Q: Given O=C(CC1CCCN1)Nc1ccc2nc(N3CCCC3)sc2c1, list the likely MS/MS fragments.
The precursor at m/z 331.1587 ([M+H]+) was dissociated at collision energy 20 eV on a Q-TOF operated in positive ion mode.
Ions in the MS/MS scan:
strong (>30%): 262.1012 [C13H16N3OS+]
medium (5-30%): 70.0652 [C4H8N+] 264.0978 331.1594 [C17H23N4OS+]
weak (<5%): 220.0915 [C11H14N3S+]
